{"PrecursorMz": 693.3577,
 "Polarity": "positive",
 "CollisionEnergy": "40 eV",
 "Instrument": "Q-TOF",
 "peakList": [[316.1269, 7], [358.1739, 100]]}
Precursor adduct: [2M+Na]+
Neutral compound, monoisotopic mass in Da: 335.1845
Candidate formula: C17H25N3O4
Fragment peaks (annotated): 358.1739 C17H25N3NaO4+, 316.1269 C14H19N3NaO4+
Connectivity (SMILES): CNC(=O)CC1(O)CCCN(C(=O)c2cccnc2OC(C)C)C1
